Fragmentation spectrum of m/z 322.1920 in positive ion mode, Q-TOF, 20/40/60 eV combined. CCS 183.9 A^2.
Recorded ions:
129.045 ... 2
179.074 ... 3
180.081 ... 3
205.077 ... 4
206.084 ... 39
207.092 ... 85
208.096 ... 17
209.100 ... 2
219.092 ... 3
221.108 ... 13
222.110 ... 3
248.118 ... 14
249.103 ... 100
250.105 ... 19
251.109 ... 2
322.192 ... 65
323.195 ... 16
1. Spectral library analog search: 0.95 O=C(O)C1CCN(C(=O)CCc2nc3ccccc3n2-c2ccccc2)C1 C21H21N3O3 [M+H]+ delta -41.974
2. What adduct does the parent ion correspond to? [M+H]+
3. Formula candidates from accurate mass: C20H23N3O (+1.9 ppm), C12H27N5O3S (+3.9 ppm), C15H23F4N3 (+6.0 ppm), C15H29FNO3P (-6.8 ppm), C13H28N3O4P (+9.3 ppm); 17 CHNOPSFCl formulas within 10 ppm
4. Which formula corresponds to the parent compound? C20H23N3O
5. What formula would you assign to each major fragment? 249.103 C16H13N2O+; 248.118 C16H14N3+; 221.108 C15H13N2+; 207.092 C14H11N2+; 206.084 C14H10N2+
6. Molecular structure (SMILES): CCC(C)NC(=O)CCc1nc2ccccc2n1-c1ccccc1
